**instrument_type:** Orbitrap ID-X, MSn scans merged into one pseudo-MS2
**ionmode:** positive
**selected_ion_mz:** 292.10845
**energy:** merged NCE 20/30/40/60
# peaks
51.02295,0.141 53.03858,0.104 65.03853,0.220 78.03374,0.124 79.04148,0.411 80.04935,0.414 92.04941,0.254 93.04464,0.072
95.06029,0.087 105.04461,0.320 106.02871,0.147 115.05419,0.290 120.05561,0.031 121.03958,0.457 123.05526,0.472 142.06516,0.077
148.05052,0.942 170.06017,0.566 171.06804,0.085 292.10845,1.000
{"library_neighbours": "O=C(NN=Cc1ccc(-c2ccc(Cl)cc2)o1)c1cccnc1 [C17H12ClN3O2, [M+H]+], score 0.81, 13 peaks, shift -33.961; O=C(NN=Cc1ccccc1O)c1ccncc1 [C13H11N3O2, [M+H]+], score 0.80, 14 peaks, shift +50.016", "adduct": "[M+H]+", "formula": "C17H13N3O2", "fragments": "170.06017 C11H8NO+, 148.05052 C7H6N3O+, 123.05526 C6H7N2O+, 121.03958 C6H5N2O+, 80.04935 C5H6N+", "class": "Naphthols and derivatives", "smiles": "O=C(NN=Cc1c(O)ccc2ccccc12)c1ccncc1"}
